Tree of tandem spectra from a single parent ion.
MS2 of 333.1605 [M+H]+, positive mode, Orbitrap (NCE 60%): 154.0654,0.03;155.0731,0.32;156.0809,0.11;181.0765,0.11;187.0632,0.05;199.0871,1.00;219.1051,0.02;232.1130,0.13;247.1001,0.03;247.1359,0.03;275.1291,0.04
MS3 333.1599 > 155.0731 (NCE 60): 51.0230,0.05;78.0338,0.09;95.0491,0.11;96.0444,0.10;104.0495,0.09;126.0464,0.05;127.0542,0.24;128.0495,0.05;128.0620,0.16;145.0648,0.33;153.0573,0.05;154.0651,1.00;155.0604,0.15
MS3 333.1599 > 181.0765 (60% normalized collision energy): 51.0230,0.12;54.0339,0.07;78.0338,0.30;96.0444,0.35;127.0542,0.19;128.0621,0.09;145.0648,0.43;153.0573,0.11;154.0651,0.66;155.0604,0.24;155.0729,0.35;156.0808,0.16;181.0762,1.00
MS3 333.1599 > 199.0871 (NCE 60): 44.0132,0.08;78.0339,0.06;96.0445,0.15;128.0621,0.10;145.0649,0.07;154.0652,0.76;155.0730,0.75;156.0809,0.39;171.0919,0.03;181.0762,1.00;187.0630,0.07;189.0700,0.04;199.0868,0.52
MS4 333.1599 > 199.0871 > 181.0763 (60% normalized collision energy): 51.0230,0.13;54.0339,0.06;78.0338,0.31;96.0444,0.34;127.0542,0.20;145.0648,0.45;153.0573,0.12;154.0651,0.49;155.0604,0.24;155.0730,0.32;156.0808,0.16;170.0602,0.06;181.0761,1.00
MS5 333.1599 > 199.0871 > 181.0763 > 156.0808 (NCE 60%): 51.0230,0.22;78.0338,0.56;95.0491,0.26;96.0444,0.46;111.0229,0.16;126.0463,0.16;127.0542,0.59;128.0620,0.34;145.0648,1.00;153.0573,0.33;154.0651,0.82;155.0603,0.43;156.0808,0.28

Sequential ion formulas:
C21H21N2O2+ -(C10H12NO2)-> C11H9N+
C21H21N2O2+ -(C9H12O2)-> C12H9N2+
C21H21N2O2+ -(C9H10O)-> C12H11N2O+ -(H2O)-> C12H9N2+
- So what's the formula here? C21H20N2O2
- What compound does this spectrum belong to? ROCK inhibitor-2
- Enter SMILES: COc1cccc(C(C)NC(=O)c2ccc(-c3ccncc3)cc2)c1
